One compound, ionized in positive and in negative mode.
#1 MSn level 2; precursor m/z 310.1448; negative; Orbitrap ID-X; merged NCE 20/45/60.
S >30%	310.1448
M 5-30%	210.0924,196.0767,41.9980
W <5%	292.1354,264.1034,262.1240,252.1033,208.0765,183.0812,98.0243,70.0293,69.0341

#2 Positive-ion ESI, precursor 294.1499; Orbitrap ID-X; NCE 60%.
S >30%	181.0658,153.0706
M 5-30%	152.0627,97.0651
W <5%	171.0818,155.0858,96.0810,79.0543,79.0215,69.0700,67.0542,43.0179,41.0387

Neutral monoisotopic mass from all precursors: 311.1521 from 310.1448 as [M-H]-; 311.1532 from 294.1499 as [M+H-H2O]+.
Q: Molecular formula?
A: C19H21NO3
Q: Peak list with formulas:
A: from the [M+H-H2O]+ precursor, 181.0658 C13H9O+; 153.0706 C12H9+; 152.0627 C12H8+; 97.0651 C6H9O+; 69.0700 C5H9+
Q: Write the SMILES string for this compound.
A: O=C(NCC1(O)CCOCC1)c1ccc(-c2ccccc2)cc1
